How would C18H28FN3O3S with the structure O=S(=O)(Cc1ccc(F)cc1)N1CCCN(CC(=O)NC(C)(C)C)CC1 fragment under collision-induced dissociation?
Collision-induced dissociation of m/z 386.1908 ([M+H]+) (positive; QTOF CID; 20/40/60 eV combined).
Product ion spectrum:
+++, >30% | 109.0458 [C7H6F+], 386.1914 [C18H29FN3O3S+]
++, 5-30% | 285.1077 [C13H18FN2O2S+], 221.1457, 330.1290 [C14H21FN3O3S+], 322.2302, 83.0303, 266.1667
+, <5% | 212.1767 [C11H22N3O+], 111.0927 [C6H11N2+], 242.1329
